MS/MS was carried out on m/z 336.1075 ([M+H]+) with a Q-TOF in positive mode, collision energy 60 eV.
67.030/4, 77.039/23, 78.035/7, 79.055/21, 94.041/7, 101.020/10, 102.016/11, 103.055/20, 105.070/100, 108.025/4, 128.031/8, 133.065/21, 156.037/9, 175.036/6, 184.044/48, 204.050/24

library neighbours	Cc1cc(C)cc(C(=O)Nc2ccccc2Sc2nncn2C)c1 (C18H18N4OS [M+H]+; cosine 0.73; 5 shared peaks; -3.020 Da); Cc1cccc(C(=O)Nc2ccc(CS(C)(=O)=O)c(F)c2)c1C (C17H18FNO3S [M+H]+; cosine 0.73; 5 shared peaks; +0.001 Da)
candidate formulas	C15H12F3N5O (+2.5 ppm), C14H22FNO3S2 (-6.8 ppm), C8H17F3N5O4P (+9.5 ppm); 70 CHNOPSFCl formulas within 10 ppm
formula	C15H12F3N5O
smiles	FC(F)(F)c1nnc2ccc(NC3CCOc4ccccc43)nn12
name	N-(3,4-dihydro-2H-1-benzopyran-4-yl)-3-(trifluoromethyl)-[1,2,4]triazolo[4,3-b]pyridazin-6-amine
